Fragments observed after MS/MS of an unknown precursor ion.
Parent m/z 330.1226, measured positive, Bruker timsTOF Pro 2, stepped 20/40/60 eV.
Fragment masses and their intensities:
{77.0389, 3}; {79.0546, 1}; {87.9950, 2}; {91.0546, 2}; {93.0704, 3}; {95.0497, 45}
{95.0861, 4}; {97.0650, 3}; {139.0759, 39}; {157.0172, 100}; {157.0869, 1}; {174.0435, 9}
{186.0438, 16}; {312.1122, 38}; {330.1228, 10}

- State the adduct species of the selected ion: [M+H]+
- What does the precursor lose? H2O (water) to 312.1122
- Which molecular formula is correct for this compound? C14H20ClN3O4
- Putative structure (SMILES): O=C(O)C(CNC(=O)c1nn(C)c(C)c1Cl)C1CCOCC1
